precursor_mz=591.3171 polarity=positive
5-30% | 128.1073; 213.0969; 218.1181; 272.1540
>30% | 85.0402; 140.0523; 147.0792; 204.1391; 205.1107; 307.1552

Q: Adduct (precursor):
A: [2M+Na]+
Q: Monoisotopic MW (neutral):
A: 284.1637
Q: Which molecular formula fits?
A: C16H20N4O
Q: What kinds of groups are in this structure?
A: amide, benzene ring
Q: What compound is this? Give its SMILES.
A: Cc1ccc(CN(C(=O)c2n[nH]nc2C)C2CC2)cc1C
Q: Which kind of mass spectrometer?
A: Bruker timsTOF Pro 2
Q: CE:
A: 60 eV
Q: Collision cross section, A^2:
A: 249.6
